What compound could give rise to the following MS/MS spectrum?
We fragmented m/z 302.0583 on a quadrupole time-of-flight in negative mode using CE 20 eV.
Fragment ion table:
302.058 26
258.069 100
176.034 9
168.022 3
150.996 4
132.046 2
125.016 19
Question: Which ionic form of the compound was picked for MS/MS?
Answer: [M-H]-
Question: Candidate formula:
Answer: C16H14ClNO3
Question: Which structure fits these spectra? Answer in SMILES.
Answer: Cc1c(NC(=O)Cc2ccc(Cl)cc2)cccc1C(=O)O
Question: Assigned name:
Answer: 3-[2-(4-chlorophenyl)acetamido]-2-methylbenzoic acid
